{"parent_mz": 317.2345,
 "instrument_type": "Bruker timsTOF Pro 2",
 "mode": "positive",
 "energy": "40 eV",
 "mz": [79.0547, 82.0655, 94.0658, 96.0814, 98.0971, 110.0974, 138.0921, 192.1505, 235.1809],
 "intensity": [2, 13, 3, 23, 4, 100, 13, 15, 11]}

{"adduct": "[M+H]+", "candidate_formulas": "C16H33N2O2P (-2.3 ppm), C18H28N4O (+2.9 ppm), C13H28F4N4 (+7.0 ppm), C17H32O5 (+7.1 ppm), C15H32N4OS (-7.8 ppm); 10 CHNOPSFCl formulas within 10 ppm", "formula": "C18H28N4O", "precursor_ion": "C18H29N4O+", "groups": "tertiary amine; piperidine; pyrazole", "smiles": "Cc1cnn(CC2CCCCN2Cc2ncc(C(C)(C)C)o2)c1"}
